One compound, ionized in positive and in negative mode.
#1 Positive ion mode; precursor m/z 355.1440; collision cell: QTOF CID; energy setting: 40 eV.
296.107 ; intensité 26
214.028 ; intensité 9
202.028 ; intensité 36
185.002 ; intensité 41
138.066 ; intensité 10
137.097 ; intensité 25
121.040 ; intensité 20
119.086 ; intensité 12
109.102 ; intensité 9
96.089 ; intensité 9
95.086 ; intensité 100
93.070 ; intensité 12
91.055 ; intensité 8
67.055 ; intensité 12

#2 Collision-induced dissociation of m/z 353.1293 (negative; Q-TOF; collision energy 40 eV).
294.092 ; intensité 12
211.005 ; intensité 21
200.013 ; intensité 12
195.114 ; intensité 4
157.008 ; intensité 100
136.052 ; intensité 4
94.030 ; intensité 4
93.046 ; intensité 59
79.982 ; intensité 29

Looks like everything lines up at 354.1367 from 355.1440 as [M+H]+; 354.1366 from 353.1293 as [M-H]- neutral.
Q: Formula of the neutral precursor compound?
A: C15H22N4O4S
Q: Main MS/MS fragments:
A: from the [M-H]- precursor, 294.092 C13H16N3O3S-; 200.013 C6H6N3O3S-; 157.008 C5H5N2O2S-; 93.046 C5H5N2-; 79.982 H2NO2S-
Q: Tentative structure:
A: NC(=O)CC(NC(=O)c1ccnc(S(N)(=O)=O)c1)C1CCCCC1
